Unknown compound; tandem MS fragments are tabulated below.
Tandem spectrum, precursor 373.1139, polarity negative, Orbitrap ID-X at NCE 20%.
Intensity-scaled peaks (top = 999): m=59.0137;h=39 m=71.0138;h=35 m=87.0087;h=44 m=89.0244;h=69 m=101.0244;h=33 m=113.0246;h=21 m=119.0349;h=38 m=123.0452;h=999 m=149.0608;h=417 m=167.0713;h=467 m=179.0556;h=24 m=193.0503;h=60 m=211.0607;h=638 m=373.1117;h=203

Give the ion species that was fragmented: [M-H]-
Report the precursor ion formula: C16H21O10-
Molecular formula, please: C16H22O10
Anyone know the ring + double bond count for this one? 6
Structural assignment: O=C(O)C1=COC(OC2OC(CO)C(O)C(O)C2O)C2C(CO)=CCC12
Compound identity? Geniposidic acid
Reported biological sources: Eucommia ulmoides, Gardenia jasminoides, Galium mollugo, among others
